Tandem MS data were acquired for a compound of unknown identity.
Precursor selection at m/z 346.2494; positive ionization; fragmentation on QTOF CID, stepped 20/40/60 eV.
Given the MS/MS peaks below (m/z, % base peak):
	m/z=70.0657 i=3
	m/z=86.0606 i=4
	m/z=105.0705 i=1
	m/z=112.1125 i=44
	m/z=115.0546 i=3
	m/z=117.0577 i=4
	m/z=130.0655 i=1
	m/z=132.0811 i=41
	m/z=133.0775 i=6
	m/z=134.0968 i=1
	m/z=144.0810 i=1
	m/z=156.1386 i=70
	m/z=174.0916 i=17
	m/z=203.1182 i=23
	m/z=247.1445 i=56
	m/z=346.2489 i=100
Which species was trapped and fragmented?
[M+H]+
What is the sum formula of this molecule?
C20H31N3O2
Deduced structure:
C(C)(=O)Nc1cccc2c1CCN(CC(O)CN1CCC(C)CC1)C2
